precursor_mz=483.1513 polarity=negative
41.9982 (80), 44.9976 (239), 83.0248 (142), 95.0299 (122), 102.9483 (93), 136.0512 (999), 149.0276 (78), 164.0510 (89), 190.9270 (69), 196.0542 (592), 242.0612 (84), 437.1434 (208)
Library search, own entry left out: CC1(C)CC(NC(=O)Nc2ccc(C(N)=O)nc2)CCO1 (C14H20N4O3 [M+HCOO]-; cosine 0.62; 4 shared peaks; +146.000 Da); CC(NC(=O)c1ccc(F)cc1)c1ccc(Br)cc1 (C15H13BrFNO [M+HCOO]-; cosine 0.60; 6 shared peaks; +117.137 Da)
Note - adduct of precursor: [M+HCOO]-
Formulas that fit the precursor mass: C17H22F4N4O5 (+1.1 ppm), C23H23FN4O2S (+1.2 ppm), C22H25ClF2N2O3 (+2.1 ppm); 120 CHNOPSFCl formulas within 5 ppm
Suggest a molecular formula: C23H23FN4O2S
Class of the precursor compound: Benzenoids > Benzene and substituted derivatives > Benzoic acids and derivatives
SMILES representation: CC(NC(=O)c1ccc(Oc2nccnc2N2CCSCC2)cc1)c1ccc(F)cc1
Instrument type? Orbitrap ID-X, MSn scans merged into one pseudo-MS2
CE: stepped or merged NCE 15/20/40/60
